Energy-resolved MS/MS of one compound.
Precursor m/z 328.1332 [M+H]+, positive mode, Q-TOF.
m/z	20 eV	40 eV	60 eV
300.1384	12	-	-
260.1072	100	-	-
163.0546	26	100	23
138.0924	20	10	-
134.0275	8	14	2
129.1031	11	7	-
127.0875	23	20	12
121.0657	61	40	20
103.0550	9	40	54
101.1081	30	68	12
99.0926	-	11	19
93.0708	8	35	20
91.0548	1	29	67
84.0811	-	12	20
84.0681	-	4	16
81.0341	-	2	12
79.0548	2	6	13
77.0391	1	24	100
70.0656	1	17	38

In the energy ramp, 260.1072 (C10H18N3O3S+) starts as the base peak and 77.0391 (C6H5+) ends as it.
formula	C14H21N3O4S
smiles	CCC1C(=O)NCCN1S(=O)(=O)N1CCCC1c1ccco1
